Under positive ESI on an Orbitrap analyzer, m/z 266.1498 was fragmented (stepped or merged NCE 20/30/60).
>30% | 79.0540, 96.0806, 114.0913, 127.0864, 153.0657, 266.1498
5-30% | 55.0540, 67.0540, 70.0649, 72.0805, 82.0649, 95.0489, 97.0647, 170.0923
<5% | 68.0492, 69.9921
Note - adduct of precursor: [M+H]+. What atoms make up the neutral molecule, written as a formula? C13H19N3O3. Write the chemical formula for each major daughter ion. 153.0657 C7H9N2O2+, 127.0864 C6H11N2O+, 114.0913 C6H12NO+. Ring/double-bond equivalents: 6. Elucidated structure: CC(C)c1cc(NC(=O)NC2CC3CCC2O3)no1.
